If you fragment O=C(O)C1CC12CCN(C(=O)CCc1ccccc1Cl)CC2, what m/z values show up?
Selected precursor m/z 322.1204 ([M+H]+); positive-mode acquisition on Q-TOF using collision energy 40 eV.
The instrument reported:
MZ, relative abundance, Annotation
77.0386, 0.07, C6H5+
79.0543, 0.05, C6H7+
81.0699, 0.19, C6H9+
91.0542, 0.04, C7H7+
93.0700, 0.13, C7H9+
103.0544, 0.28, C8H7+
109.0650, 0.36, C7H9O+
110.0968, 0.26, C7H12N+
120.0813, 0.06, C8H10N+
121.0651, 0.06, C8H9O+
125.0158, 0.19, C7H6Cl+
138.0920, 0.69, C8H12NO+
139.0314, 1.00, C8H8Cl+
156.1024, 0.11, C8H14NO2+
CCS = 173.1
